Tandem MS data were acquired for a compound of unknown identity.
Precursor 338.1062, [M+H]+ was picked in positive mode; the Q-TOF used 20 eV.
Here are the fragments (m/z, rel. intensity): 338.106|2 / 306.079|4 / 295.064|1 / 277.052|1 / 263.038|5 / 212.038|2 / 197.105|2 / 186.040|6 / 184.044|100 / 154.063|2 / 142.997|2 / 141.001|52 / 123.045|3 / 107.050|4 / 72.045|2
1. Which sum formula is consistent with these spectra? C16H19NO5S
2. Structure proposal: COCc1ccc(C2COCCN2Cc2ccc(C(=O)O)s2)o1
